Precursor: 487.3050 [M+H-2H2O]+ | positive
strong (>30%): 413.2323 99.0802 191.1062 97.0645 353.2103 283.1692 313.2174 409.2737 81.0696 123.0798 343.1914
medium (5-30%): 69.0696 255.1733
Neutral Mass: 522.3193
Candidate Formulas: C21H41F3N10S (0.0 ppm), C29H46O8 (-0.8 ppm), C19H43F4N8O2P (+1.1 ppm), C28H41F3N4O2 (+1.3 ppm), C28H49F3OS2 (+2.2 ppm); 69 CHNOPSFCl formulas within 5 ppm
Formula: C29H46O8
Fragments: 413.2323 C25H33O5+; 353.2103 C23H29O3+; 191.1062 C12H15O2+; 99.0802 C6H11O+; 97.0645 C6H9O+
Rdbe: 7
Class: Lipids and lipid-like molecules > Steroids and steroid derivatives
Name: 3-O-Acetyl-20-hydroxyecdysone
Smiles: CC(=O)OC1CC2C(=O)C=C3C(CCC4(C)C(C(C)(O)C(O)CCC(C)(C)O)CCC34O)C2(C)CC1O
Main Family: Asteraceae
Instrument: Orbitrap ID-X
Collision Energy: NCE 30%
